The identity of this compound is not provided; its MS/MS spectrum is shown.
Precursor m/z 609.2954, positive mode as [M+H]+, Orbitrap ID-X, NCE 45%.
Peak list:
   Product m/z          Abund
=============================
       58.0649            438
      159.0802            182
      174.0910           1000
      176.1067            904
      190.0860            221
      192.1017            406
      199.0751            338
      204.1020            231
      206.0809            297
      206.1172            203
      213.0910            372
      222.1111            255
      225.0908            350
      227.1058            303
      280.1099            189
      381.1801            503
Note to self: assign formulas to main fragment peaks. 58.0649 C3H8N+. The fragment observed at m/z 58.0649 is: C3H8N+. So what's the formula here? C37H40N2O6. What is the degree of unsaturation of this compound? 19. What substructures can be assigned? phenol; methoxy; tertiary amine; benzene ring. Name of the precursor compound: Berbamine. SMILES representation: c1cc2ccc1CC1c3cc(c(OC)cc3CCN1C)Oc1c(OC)c(OC)cc3c1C(Cc1ccc(O)c(c1)O2)N(C)CC3.
